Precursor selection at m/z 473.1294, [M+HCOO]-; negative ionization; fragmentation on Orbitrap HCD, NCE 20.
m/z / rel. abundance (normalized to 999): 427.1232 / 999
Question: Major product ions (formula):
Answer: 427.1232 C24H19N4O2S-
Question: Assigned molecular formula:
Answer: C24H20N4O2S
Question: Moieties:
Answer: amide, lactam, benzene ring, pyridine, indole
Question: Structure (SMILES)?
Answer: CCN1C(=O)c2cccnc2Sc2cc(CNC(=O)c3cccc4[nH]ccc34)ccc21
Question: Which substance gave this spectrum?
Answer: N-[(6-ETHYL-5-OXO-5,6-DIHYDROPYRIDO[2,3-B][1,5]BENZOTHIAZEPIN-9-YL)METHYL]-1H-INDOLE-4-CARBOXAMIDE
